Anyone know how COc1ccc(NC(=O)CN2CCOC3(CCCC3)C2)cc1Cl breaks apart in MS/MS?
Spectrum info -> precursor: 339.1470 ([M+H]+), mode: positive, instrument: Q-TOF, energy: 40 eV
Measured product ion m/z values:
STRONG (>30%) at m/z 154.1231; 170.0375.
MEDIUM (5-30%) at m/z 72.0451; 74.0609; 79.0549; 81.0706; 110.0971; 184.0530; 223.0633; 241.0745.
WEAK (<5%) at m/z 77.0399; 86.0608; 111.1044; 124.1130; 147.0687; 155.0136; 156.0211; 158.0372; 208.0409.
CCS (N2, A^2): 187.3
